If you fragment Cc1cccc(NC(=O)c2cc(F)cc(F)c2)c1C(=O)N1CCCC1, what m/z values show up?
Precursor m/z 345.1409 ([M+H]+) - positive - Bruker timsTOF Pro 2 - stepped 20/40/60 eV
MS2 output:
72.081/520 = C4H10N+,113.020/322 = C6H3F2+,135.044/33,141.015/789 = C7H3F2O+,160.040/57 = C9H6NO2+,274.068/1000 = C15H10F2NO2+
Collision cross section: 179.8
